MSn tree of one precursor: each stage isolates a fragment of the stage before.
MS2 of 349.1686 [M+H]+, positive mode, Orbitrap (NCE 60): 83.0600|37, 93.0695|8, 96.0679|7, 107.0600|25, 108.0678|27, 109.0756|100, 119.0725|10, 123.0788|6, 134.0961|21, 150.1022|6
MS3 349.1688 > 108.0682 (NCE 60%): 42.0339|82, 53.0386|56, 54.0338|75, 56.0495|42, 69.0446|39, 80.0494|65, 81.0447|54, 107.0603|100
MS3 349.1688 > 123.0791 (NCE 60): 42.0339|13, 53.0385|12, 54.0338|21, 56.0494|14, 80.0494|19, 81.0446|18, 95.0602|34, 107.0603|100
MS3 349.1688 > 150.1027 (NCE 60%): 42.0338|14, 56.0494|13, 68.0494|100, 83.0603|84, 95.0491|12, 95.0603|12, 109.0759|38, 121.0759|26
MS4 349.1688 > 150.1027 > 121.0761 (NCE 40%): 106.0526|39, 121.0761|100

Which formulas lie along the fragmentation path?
C17H25N4O2S+ -(C11H17N2O2S)-> C6H8N2+
C17H25N4O2S+ -(C11H16NO2S)-> C6H9N3+
C17H25N4O2S+ -(C9H13NO2S)-> C8H12N3+ -(CH3N)-> C7H9N2+
formula: C17H24N4O2S
smiles: c1cc(C)c(N(C)C)cc1S(=O)(=O)N1CCC(c2nccn2C)C1
